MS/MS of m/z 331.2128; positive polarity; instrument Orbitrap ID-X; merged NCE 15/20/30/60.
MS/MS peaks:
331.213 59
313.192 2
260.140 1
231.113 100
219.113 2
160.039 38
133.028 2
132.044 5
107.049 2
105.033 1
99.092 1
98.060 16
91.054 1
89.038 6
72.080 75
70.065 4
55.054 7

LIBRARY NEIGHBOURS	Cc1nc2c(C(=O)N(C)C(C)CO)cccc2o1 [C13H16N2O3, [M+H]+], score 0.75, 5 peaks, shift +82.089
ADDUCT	[M+H]+
NEUTRAL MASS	330.2056
FORMULA	C18H26N4O2
SMILES	CN1CCN(C(=O)c2ccc(CNC(=O)N3CCCC3)cc2)CC1
